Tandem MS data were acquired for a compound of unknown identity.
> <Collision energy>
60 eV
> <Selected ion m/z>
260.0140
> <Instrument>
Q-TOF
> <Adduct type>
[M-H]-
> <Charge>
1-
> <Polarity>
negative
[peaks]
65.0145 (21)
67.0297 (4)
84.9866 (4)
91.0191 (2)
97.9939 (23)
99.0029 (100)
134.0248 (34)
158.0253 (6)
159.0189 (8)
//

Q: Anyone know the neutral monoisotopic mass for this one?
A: 261.0208
Q: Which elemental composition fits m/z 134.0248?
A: C7H4NO2-
Q: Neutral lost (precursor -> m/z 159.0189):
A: C3H3NOS
Q: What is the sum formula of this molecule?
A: C11H7N3O3S
Q: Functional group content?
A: amide, benzene ring, thiazole
Q: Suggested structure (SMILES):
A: O=C(Nc1nccs1)c1cccc2[nH]c(=O)oc12
